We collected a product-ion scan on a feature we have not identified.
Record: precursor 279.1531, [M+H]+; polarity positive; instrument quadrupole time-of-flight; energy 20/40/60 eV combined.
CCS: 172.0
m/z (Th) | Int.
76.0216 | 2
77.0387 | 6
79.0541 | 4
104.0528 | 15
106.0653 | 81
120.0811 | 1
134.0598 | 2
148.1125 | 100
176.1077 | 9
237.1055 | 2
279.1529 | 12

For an [M+H]+ ion, the uncharged species has mass 279.1531 - 1.0073 = 278.1458 Da.
Searched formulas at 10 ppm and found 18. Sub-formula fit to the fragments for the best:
C15H22N2OS +1.9 ppm, 100%
C10H17F3N6 -3.1 ppm, 86%
C7H18F4N6O -7.2 ppm, 45%
C8H19FN8S +7.5 ppm, 95%
C15H19FN2O2 +9.9 ppm, 92%
Looks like C15H22N2OS is the answer: fragments fit, +1.9 ppm, RDBE 6.
Explained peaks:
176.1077 C11H14NO+, loss of C4H9NS
148.1125 C10H14N+, loss of C5H9NOS
106.0653 C7H8N+, loss of C8H15NOS
104.0528 C4H10NS+, loss of C11H13NO
77.0387 C6H5+, loss of C9H18N2OS; phenyl
The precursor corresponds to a C15H22N2OS species with structure CC(C)Nc1ccc(CC(=O)N2CCSCC2)cc1.
